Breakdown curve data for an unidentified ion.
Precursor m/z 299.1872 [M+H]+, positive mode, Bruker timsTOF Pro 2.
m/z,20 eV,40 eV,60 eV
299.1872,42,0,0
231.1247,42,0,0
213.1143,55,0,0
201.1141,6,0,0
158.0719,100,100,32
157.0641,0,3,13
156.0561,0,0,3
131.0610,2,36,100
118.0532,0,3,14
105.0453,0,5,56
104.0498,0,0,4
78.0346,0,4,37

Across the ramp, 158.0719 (C9H8N3+) is the base peak at the low end and 131.0610 (C8H7N2+) at the high end.
Main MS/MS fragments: 231.1247 C12H15N4O+, 213.1143 C12H13N4+, 158.0719 C9H8N3+, 131.0610 C8H7N2+, 118.0532 C7H6N2+, 105.0453 C6H5N2+, 78.0346 C5H4N+
Give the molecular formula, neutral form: C17H22N4O
Structure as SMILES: c1ccc(-n2nccc2CNC2CCOC(C3CC3)C2)nc1
